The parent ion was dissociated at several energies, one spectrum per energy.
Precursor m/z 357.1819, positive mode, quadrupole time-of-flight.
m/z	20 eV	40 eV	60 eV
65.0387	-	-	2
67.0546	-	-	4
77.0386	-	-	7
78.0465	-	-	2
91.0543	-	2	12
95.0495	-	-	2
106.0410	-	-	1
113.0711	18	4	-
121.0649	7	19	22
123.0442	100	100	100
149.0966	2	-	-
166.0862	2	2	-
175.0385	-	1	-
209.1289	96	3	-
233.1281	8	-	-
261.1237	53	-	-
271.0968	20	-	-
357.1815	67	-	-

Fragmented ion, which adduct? [M+H]+. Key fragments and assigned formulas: 261.1237 C14H17N2O3+; 209.1289 C11H17N2O2+; 123.0442 C7H7O2+; 121.0649 C8H9O+; 113.0711 C5H9N2O+; 91.0543 C7H7+. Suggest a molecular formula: C20H24N2O4. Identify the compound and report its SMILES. COc1cccc(CC(=O)N2CCN(C(=O)c3oc(C)cc3C)CC2)c1.
